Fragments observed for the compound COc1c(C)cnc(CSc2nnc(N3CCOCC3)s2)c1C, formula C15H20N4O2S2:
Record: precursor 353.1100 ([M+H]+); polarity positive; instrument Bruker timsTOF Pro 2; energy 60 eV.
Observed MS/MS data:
77.039:15 91.055:12[C7H7+] 93.071:12 108.081:11[C7H10N+] 120.082:20[C8H10N+] 121.089:14[C8H11N+] 136.077:42[C8H10NO+] 148.076:10[C9H10NO+] 150.092:18[C9H12NO+] 166.033:100[C8H8NOS+] 182.064:76[C9H12NOS+]
